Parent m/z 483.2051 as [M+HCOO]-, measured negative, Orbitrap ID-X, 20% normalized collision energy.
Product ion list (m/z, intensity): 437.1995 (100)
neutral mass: 438.2067
precursor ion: C25H28FN4O5-
fragments: 437.1995 C24H26FN4O3-
formula: C24H27FN4O3
rdbe: 13
smiles: O=C(CN1CCC2(CC1)NC(=O)N(Cc1ccc(F)cc1)C2=O)NCCc1ccccc1
